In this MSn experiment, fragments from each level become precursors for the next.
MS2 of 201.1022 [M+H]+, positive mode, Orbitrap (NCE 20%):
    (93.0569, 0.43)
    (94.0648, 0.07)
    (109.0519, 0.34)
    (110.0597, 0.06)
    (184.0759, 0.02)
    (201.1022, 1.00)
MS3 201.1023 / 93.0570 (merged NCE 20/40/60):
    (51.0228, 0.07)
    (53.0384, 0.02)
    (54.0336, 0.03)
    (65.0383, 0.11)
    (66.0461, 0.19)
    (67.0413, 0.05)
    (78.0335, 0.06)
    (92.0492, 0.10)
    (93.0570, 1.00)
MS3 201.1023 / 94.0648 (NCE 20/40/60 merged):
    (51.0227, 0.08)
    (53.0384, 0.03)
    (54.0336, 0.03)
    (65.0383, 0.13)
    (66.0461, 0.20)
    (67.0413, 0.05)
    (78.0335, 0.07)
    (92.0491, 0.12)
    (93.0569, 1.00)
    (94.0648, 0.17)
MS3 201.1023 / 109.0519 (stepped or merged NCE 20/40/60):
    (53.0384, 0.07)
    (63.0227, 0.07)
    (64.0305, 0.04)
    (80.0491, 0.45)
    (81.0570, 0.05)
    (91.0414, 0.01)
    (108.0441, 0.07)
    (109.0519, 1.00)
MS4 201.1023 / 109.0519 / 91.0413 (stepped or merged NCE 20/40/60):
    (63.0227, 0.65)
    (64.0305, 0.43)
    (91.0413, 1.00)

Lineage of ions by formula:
C12H13N2O+, minus C6H6NO gives C6H7N+
C12H13N2O+, minus C6H5NO gives C6H8N+
C12H13N2O+, minus C6H6N gives C6H7NO+, minus H2O gives C6H5N+
{"formula": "C12H12N2O", "smiles": "Oc1ccccc1NCc1ccccn1"}
